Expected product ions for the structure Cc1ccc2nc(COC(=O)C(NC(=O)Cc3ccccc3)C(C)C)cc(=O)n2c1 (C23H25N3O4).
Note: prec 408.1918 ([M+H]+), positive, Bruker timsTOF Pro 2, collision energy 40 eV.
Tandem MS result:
191.0822 : 100; 72.0818 : 75; 173.0717 : 27; 91.0551 : 19; 190.1234 : 13; 145.0766 : 6
Ion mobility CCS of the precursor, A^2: 196.6
